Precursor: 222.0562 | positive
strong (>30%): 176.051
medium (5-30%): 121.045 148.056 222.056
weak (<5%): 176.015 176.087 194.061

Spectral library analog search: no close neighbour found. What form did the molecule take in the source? [M+H]+. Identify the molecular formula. C11H8FNO3. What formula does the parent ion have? C11H9FNO3+. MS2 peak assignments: 176.051 C10H7FNO+; 148.056 C9H7FN+. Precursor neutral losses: CH2O2 (formic acid (or H2O + CO)) to 176.051. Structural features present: carboxylic acid, benzene ring, aryl fluoride. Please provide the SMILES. O=C(O)Cc1coc(-c2ccc(F)cc2)n1. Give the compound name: 2-[2-(4-fluorophenyl)-1,3-oxazol-4-yl]acetic acid. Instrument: Orbitrap ID-X. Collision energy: NCE 20.
